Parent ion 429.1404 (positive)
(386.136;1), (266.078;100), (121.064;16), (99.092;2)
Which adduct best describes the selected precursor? [M+H]+. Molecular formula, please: C21H24N4O2S2. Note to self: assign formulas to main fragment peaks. 266.078 C12H16N3S2+, 121.064 C8H9O+. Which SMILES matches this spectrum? COc1ccc(CNC(=O)N2CCN(Cc3nc(-c4cccs4)cs3)CC2)cc1. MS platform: Orbitrap ID-X. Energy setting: 15% (normalized).
